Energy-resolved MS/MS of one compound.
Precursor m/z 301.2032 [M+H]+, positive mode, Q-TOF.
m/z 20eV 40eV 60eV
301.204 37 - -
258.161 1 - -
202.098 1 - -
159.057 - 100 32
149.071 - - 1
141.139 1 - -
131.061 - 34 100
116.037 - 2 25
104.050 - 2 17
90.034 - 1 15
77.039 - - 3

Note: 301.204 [C17H25N4O+] is the top peak at low CE, replaced by 131.061 [C8H7N2+] once the energy is high.
Provide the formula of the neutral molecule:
C17H24N4O
Structure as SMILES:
CCC(C)N1CCN(C(=O)c2ccc3c(c2)ncn3C)CC1
